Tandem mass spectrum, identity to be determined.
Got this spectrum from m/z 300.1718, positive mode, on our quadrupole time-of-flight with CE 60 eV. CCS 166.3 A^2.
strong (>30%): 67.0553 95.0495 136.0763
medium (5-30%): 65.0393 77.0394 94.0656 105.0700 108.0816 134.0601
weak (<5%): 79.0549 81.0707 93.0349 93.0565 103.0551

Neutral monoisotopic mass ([M+H]+): 300.1718 - 1.0073 = 299.1645 Da
Taking C17H21N3O2 from the 22 candidates at 10 ppm (+3.8 ppm error, RDBE 9).
Reading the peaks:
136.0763 C8H10NO+, loss of C9H12N2O
95.0495 C6H7O+, loss of C11H15N3O
94.0656 C6H8N+, loss of C11H14N2O2
67.0553 C5H7+, loss of C12H15N3O2
65.0393 C5H5+, loss of C12H17N3O2
Bond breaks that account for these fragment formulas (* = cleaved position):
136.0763 *C1CCCc2oc(C)nc21
Identified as Cc1nc2c(o1)CCCC2NCc1ccc(CC(N)=O)cc1 (molecular formula C17H21N3O2).
